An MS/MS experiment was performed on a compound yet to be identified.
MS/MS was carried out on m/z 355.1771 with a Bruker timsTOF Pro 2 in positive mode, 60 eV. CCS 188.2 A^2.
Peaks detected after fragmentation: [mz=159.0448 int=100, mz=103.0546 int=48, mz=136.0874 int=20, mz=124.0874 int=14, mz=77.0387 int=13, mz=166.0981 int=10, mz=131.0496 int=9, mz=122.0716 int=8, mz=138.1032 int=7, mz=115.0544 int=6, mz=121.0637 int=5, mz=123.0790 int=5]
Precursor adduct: [M+H]+. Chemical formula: C19H22N4O3. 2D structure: Cc1n[nH]c(C2CCOC2CN(C)C(=O)c2oc3ccccc3c2C)n1.
